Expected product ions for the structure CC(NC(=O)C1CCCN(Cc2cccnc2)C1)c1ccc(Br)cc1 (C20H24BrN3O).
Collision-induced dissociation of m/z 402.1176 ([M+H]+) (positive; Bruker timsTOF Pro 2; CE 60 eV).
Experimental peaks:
+++ (over 30%): 104.0624 [C8H8+], 92.0497 [C6H6N+], 94.0656 [C6H8N+]
++ (5 to 30%): 182.9817 [C8H8Br+], 103.0549 [C8H7+], 175.1232 [C11H15N2+], 84.0809 [C5H10N+], 78.0465 [C6H6+], 110.0599 [C6H8NO+], 135.0921 [C8H11N2+], 82.0660 [C5H8N+]
+ (up to 5%): 65.0386 [C5H5+], 77.0383 [C6H5+], 203.1169 [C12H15N2O+], 78.0336 [C5H4N+]
Collision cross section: 193.6
